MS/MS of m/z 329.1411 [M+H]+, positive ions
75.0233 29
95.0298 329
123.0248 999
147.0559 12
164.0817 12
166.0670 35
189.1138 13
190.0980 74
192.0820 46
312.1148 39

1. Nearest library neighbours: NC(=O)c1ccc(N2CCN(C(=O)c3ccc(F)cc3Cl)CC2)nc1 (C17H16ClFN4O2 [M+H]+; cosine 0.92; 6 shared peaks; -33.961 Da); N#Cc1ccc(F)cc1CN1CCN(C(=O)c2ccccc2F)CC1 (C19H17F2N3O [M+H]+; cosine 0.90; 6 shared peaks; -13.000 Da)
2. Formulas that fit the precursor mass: C17H17FN4O2 (+0.8 ppm), C16H22ClFN2O2 (-4.8 ppm), C13H26Cl2N2O3 (+5.4 ppm), C11H22ClFN4O4 (+7.5 ppm); 50 CHNOPSFCl formulas within 10 ppm
3. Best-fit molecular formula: C17H17FN4O2
4. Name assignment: 6-[4-(3-fluorobenzoyl)piperazin-1-yl]pyridine-3-carboxamide
5. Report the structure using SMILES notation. NC(=O)c1ccc(N2CCN(C(=O)c3cccc(F)c3)CC2)nc1
6. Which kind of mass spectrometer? Bruker timsTOF Pro 2
7. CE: 40 eV
8. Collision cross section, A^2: 176.5
